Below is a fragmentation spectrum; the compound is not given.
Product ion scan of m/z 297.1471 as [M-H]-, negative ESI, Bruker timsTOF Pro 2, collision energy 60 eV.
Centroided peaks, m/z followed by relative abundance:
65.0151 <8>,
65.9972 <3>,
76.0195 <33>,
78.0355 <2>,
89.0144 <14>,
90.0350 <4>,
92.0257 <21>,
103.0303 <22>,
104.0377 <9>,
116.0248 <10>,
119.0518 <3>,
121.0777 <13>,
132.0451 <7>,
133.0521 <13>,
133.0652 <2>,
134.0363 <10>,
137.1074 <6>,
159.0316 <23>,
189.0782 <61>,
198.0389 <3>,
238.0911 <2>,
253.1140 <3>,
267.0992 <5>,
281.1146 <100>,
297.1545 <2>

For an [M-H]- ion, the uncharged species has mass 297.1471 + 1.0073 = 298.1544 Da.
Of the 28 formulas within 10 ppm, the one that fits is C15H18N6O (+0.6 ppm, RDBE 10).
The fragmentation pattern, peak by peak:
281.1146 C14H13N6O-, loss of CH4
159.0316 C7H3N4O-, loss of C8H14N2
133.0521 C6H5N4-, loss of C9H12N2O
132.0451 C8H6NO-, loss of C7H11N5
121.0777 C7H9N2-, loss of C8H8N4O
116.0248 C6H2N3-, loss of C9H15N3O
103.0303 C6H3N2-, loss of C9H14N4O
92.0257 C4H2N3-, loss of C11H15N3O
89.0144 C5HN2-, loss of C10H16N4O
Candidate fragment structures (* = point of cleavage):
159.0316 *C(=O)Nc1ccnc2ccnn12
133.0521 *Nc1ccnc2ccnn12
116.0248 *c1ccnc2ccnn12
The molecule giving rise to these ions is Cn1nc(C(C)(C)C)cc1C(=O)Nc1ccnc2ccnn12 (C15H18N6O).
